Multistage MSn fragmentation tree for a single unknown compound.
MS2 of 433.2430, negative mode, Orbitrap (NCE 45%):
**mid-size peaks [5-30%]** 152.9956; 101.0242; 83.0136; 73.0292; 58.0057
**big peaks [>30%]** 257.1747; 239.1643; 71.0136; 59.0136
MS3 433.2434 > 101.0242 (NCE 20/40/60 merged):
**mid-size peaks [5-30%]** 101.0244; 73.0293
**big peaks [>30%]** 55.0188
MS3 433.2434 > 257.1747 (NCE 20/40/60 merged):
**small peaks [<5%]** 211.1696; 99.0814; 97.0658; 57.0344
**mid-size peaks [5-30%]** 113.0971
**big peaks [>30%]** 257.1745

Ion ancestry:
C21H37O9- -(C17H32O6)-> C4H5O3-
C21H37O9- -(C7H12O5)-> C14H25O4-
Which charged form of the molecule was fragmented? [M-H]-
Anyone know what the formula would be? C21H38O9
Output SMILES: C(C)(=O)CCCCCC(CCCCCC(=O)O)OC1OC(COC)C(O)C(O)C1O
